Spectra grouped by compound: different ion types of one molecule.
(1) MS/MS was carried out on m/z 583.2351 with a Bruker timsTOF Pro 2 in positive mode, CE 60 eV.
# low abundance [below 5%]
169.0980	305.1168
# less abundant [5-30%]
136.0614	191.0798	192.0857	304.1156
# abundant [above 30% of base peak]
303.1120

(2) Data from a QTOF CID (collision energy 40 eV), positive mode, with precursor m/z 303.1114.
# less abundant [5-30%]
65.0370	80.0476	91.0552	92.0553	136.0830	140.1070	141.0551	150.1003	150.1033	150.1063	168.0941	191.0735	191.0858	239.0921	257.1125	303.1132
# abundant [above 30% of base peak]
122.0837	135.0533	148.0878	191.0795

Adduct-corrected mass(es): 280.1229 from 583.2351 as [2M+Na]+, 280.1222 from 303.1114 as [M+Na]+.
Question: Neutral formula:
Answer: C14H17FN2O3
Question: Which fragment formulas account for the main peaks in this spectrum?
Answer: from the [M+Na]+ precursor, 239.0921 C13H14NNaO2+; 191.0795 C8H12N2NaO2+; 148.0878 C10H12O+; 135.0533 C5H8N2NaO+; 122.0837 C7H10N2+
Question: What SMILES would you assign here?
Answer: CCN1CCN(CCOc2ccccc2F)C(=O)C1=O
